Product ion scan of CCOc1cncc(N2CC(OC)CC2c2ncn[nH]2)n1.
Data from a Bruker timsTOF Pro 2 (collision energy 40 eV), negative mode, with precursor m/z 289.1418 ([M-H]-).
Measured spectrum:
abundant (30-100%): 106.0410 [C5H4N3-] / 109.0286 / 110.0369 [C4H4N3O-] / 138.0669 [C6H8N3O-] | less abundant (5-30%): 82.0167 / 82.0408 [C3H4N3-] / 94.0408 [C4H4N3-] / 108.0571 [C5H6N3-] / 123.0440 / 133.0519 [C6H5N4-] / 134.0370 [C6H4N3O-] / 146.0361 [C7H4N3O-] / 227.0679 [C10H7N6O-] | low abundance (0-5%): 83.0254 / 134.0619 / 157.0517
